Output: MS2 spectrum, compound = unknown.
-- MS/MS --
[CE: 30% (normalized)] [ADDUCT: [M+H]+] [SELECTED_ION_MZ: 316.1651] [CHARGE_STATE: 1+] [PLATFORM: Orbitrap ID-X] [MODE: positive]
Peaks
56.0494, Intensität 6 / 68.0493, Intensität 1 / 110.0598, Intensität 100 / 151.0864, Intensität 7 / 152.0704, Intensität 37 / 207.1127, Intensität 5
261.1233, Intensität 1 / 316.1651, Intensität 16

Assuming [M+H]+, what neutral mass results? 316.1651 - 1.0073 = 315.1578 Da.
Within 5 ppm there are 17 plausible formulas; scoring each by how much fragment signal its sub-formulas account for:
C17H21N3O3 -1.5 ppm, 100%
C11H22N7O2P +1.8 ppm, 99%
C10H18FN9O2 +3.4 ppm, 99%
C10H21N9OS -3.7 ppm, 77%
Coverage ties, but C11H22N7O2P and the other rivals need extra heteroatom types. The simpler C17H21N3O3 is right (-1.5 ppm; RDBE 9).
Peak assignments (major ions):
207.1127 C11H15N2O2+, loss of C6H7NO
152.0704 C8H10NO2+, loss of C9H12N2O
151.0864 C8H11N2O+, loss of C9H11NO2
110.0598 C6H8NO+, loss of C11H14N2O2
56.0494 C3H6N+, loss of C14H16N2O3
Observed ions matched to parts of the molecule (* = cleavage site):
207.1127 *C1CN(C(=O)CCc2c(C)noc2C)C1
152.0704 *C(=O)CCc1c(C)noc1C
151.0864 *c1cc(OC2CN(*)C2)ccn1
110.0598 *Cc1c(C)noc1C
Answer: 3-(3,5-dimethyl-1,2-oxazol-4-yl)-1-{3-[(2-methylpyridin-4-yl)oxy]azetidin-1-yl}propan-1-one; C17H21N3O3; Cc1cc(OC2CN(C(=O)CCc3c(C)noc3C)C2)ccn1
